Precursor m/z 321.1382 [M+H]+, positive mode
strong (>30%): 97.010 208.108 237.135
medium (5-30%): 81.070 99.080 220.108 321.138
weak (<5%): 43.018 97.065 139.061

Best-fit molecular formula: C15H20N4O2S. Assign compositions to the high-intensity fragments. 237.135 C11H17N4O2+; 208.108 C10H14N3O2+; 97.010 C5H5S+. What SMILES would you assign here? O=C(NCc1cccs1)Nc1cnn(CC2CCCCO2)c1. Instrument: Orbitrap ID-X. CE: NCE 30.
